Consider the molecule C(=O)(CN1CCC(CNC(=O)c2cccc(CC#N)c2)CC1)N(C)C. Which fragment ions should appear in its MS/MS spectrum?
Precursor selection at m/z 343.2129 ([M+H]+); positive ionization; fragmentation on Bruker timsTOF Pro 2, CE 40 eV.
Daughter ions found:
[270.160, 76] / [253.133, 3] / [241.133, 2] / [227.118, 16] / [225.139, 3] / [183.150, 3]
[144.045, 100] / [116.050, 6] / [110.097, 68] / [82.065, 3]
CCS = 186.7
